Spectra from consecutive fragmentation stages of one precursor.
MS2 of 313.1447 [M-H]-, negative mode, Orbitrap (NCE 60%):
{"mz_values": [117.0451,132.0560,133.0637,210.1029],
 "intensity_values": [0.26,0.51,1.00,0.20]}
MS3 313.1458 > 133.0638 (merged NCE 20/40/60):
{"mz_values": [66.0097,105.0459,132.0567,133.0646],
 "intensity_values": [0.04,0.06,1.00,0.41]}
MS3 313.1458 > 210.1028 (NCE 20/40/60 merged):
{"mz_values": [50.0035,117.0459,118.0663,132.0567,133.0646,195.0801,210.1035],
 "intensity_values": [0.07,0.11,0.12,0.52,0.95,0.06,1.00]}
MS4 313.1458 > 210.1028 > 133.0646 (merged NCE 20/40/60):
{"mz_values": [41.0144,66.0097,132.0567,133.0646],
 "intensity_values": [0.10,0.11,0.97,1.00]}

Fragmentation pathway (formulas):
C20H17N4- -(C7H5N)-> C13H12N3-
Which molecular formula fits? C20H18N4
Report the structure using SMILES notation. Cc1cc(C)n2c(Nc3ccccc3)c(-c3ccccc3)nc2n1
